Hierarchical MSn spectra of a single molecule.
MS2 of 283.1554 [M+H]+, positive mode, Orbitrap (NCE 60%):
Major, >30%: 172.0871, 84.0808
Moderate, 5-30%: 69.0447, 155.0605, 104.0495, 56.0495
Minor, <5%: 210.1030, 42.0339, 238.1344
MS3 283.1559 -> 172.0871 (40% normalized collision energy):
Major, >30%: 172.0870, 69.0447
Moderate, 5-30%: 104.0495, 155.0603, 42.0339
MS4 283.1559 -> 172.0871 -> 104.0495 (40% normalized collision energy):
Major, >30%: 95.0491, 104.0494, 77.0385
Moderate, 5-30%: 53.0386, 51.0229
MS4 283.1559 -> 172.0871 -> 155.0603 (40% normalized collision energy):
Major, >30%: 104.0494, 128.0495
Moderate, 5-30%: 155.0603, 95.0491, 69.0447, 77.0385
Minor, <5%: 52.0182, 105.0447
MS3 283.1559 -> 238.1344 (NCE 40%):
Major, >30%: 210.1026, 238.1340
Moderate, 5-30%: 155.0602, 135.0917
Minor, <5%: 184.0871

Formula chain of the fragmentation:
C16H19N4O+ -(C6H9NO)-> C10H10N3+ -(H3N)-> C10H7N2+
C16H19N4O+ -(CH3NO)-> C15H16N3+
Question: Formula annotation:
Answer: C16H18N4O
Question: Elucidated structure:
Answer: O=C1NCCCCC1Nc1ccnc(-c2ccccc2)n1
